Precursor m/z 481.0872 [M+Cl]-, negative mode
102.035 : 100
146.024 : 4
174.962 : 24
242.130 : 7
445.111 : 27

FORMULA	C21H23ClN4O3S
FRAGMENTS	445.111 C21H22ClN4O3S-; 242.130 C14H16N3O-; 174.962 C6H4ClO2S-
SMILES	O=c1c2ccccc2c(CNS(=O)(=O)c2cccc(Cl)c2)nn1CCN1CCCC1
INSTRUMENT	Orbitrap ID-X, MSn scans merged into one pseudo-MS2
COLLISION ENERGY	NCE 15/20/40/60 merged
